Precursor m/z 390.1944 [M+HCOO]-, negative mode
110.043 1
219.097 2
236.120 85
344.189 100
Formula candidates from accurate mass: C18H24FN5O (-0.8 ppm), C13H24F5N5 (+2.9 ppm), C13H30F2N3O3P (-8.9 ppm); 27 CHNOPSFCl formulas within 10 ppm
MolecularFormula: C18H24FN5O
Annotation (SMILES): Cc1n[nH]c(C)c1CNC(=O)NC1CCCN(c2ccccc2F)C1
Instrument: Bruker timsTOF Pro 2
Which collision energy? 20/40/60 eV combined
Collision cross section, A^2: 199.1
